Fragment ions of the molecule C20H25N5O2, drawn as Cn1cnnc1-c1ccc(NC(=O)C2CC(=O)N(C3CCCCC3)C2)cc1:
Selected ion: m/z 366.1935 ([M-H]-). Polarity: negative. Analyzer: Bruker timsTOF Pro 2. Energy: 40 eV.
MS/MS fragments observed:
152.108	23	C9H14NO-
158.061	55	C10H8NO-
173.083	100	C9H9N4-
180.103	38	C10H14NO2-
183.080	3
184.088	3
185.047	4	C9H5N4O-
192.103	3	C11H14NO2-
198.104	8
212.083	5	C12H10N3O-
227.094	37	C12H11N4O-
254.081	22	C13H10N4O2-
255.089	74	C13H11N4O2-
284.114	3	C14H14N5O2-
321.172	2	C19H21N4O-
366.194	92	C20H24N5O2-
